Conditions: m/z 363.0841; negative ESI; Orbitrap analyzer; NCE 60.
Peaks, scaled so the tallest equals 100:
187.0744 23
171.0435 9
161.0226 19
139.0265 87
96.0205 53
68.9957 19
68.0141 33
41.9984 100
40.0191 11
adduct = [M+Cl]-
candidate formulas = C14H15F3N4O2 (0.0 ppm), C13H26Cl2N2OS (+1.2 ppm), C17H14F2N4O (+3.4 ppm); 32 CHNOPSFCl formulas within 5 ppm
formula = C14H15F3N4O2
fragments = 187.0744 C10H10F3-, 171.0435 C9H6F3-, 139.0265 C4H3N4O2-, 96.0205 C3H2N3O-, 68.9957 CF3-, 41.9984 CNO-, 40.0191 C2H2N-
groups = amide, benzene ring, trifluoromethyl
smiles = CC(C)(C(=O)NCc1n[nH]c(=O)[nH]1)c1cccc(C(F)(F)F)c1
